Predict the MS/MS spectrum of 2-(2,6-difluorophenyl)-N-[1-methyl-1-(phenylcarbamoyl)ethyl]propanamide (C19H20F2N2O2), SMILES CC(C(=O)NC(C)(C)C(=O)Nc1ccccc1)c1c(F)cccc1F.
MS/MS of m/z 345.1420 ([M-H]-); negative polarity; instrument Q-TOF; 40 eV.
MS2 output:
164.0514 (I=100)
92.0508 (I=34)
163.0439 (I=27)
177.1031 (I=21)
149.0280 (I=19)
160.0767 (I=12)
141.0513 (I=7)
162.0351 (I=6)
CCS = 180.7
